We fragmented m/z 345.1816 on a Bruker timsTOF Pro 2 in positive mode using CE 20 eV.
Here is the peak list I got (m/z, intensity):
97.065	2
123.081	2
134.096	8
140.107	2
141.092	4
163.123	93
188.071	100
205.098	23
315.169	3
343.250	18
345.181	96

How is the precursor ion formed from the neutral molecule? [M+H]+
Which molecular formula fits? C19H24N2O4
Propose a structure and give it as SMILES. CN1C(=O)CCc2cc(C(=O)NC3CCOC34CCOCC4)ccc21
Exam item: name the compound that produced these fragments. N-{1,8-dioxaspiro[4.5]decan-4-yl}-1-methyl-2-oxo-1,2,3,4-tetrahydroquinoline-6-carboxamide
